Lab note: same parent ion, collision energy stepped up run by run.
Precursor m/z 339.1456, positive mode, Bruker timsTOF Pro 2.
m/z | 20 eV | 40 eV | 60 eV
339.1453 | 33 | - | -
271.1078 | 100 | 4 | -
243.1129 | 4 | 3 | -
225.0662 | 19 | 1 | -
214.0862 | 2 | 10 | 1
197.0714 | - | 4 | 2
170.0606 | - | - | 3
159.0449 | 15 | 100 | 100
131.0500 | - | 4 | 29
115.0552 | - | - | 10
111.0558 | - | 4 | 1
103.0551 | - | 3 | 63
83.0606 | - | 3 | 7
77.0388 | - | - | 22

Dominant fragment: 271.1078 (C15H15N2O3+) at low energy, 159.0449 (C10H7O2+) at high energy.
So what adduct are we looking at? [M+H]+
Main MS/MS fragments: 271.1078 C15H15N2O3+, 225.0662 C13H9N2O2+, 159.0449 C10H7O2+, 131.0500 C9H7O+, 115.0552 C9H7+, 103.0551 C8H7+, 77.0388 C6H5+
Provide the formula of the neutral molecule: C18H18N4O3
Best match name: 6-methyl-4-{3-[(1H-pyrazol-1-yl)methyl]-1-benzofuran-2-carbonyl}piperazin-2-one
What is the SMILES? n1cccn1Cc1c(C(=O)N2CC(=O)NC(C)C2)oc2ccccc12
